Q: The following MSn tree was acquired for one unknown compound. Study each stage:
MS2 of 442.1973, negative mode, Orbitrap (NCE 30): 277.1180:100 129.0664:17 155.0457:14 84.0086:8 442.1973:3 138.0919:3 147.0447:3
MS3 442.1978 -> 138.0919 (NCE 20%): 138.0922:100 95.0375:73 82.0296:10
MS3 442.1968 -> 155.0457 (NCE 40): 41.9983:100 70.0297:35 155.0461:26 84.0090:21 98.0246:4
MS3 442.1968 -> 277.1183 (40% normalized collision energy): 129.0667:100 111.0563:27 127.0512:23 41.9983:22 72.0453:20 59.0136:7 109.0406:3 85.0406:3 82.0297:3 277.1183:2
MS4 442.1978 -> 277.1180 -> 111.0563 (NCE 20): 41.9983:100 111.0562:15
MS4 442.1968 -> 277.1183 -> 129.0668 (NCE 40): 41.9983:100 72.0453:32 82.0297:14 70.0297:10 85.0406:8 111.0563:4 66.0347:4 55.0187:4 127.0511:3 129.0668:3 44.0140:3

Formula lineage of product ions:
C23H28N3O6- -(C15H16N2O5)-> C8H12NO-
C23H28N3O6- -(C17H21NO3)-> C6H7N2O3-
C23H28N3O6- -(C9H11NO2)-> C14H17N2O4- -(C9H10O3)-> C5H7N2O-
C23H28N3O6- -(C9H11NO2)-> C14H17N2O4- -(C9H8O2)-> C5H9N2O2-
Question: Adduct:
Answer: [M-H]-
Question: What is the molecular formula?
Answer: C23H29N3O6
Question: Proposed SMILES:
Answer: Cc1cc(C(C(=O)N2CC(O)CC2C(=O)NC(CC(=O)O)c2ccccc2)C(C)C)on1
Question: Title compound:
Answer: VHL Ligand 8
